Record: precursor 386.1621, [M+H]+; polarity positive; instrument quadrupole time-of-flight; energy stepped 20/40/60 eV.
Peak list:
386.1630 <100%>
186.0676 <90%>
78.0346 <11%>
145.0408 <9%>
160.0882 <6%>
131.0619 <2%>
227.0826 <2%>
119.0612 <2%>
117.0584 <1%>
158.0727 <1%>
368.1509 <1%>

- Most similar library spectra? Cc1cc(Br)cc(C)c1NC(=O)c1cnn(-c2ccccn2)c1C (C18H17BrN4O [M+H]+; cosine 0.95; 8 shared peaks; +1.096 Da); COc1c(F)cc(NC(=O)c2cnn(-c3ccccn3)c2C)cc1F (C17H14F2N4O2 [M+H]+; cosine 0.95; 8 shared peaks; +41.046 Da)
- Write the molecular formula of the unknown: C22H19N5O2
- Which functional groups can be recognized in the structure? amide; benzene ring; pyridine; pyrazole
- Structure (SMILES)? Cc1ccc(Oc2ccc(NC(=O)c3cnn(-c4ccccn4)c3C)cc2)nc1
